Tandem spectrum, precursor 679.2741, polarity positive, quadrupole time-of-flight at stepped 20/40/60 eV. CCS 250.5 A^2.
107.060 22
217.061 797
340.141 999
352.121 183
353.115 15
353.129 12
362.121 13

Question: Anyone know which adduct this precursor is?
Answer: [2M+H]+
Question: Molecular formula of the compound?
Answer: C17H17N5O3
Question: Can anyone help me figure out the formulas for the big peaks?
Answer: 340.141 C17H18N5O3+; 217.061 C11H9N2O3+
Question: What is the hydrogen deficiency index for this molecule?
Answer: 12
Question: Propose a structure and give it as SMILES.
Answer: Cc1nc(COc2cccc(C(=O)N3CCc4[nH]ncc4C3)c2)no1
Question: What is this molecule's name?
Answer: 5-methyl-3-[(3-{1H,4H,5H,6H,7H-pyrazolo[4,3-c]pyridine-5-carbonyl}phenoxy)methyl]-1,2,4-oxadiazole
